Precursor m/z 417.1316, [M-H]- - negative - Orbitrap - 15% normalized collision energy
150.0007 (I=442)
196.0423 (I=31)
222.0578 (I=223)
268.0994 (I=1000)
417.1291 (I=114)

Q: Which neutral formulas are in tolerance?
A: C21H23F5OS (-0.2 ppm), C21H26N2O3S2 (+0.9 ppm), C17H22F3N4O3P (+1.7 ppm), C18H24F6O2S (-3.0 ppm), C12H23F5N2O8 (+3.4 ppm); 101 CHNOPSFCl formulas within 5 ppm
Q: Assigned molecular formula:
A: C21H26N2O3S2
Q: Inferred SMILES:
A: CCOC(=O)c1c(NC(=S)NCc2ccccc2)sc2c1CC(C)(CC)OC2
